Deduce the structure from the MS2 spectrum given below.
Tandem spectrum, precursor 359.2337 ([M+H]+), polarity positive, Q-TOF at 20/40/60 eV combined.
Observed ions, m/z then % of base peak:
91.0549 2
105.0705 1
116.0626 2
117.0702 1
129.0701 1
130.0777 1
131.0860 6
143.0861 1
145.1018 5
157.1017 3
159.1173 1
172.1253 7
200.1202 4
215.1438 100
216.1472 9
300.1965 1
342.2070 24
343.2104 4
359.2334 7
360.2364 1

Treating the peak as [M+H]+ leaves a neutral of 359.2337 - 1.0073 = 358.2264 Da.
Q: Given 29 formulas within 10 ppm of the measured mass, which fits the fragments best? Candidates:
C12H32FN6O3P +1.9 ppm, 82%
C21H30N2O3 +2.2 ppm, 96%
C11H28F2N8O3 +3.3 ppm, 80%
C26H30O -9.1 ppm, 77%
C17H26N8O +9.7 ppm, 77%
Taking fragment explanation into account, C21H30N2O3 ranks highest (+2.2 ppm; RDBE 8).
My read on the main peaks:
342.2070 C21H28NO3+, loss of ammonia (H3N)
215.1438 C15H19O+, loss of C6H12N2O2
200.1202 C14H16O+, loss of C7H15N2O2
172.1253 C13H16+, loss of C8H15N2O3
157.1017 C12H13+, loss of C9H18N2O3
145.1018 C11H13+, loss of C10H18N2O3
131.0860 C10H11+, loss of C11H20N2O3
Give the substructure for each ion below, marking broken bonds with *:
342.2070 *C(=O)CC1COCCN1C(=O)c1ccc2c(c1)C(C)(C)CCC2(C)C
215.1438 *C(=O)c1ccc2c(c1)C(C)(C)CCC2(C)C
The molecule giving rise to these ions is CC1(C)CCC(C)(C)c2cc(C(=O)N3CCOCC3CC(N)=O)ccc21 (C21H30N2O3).
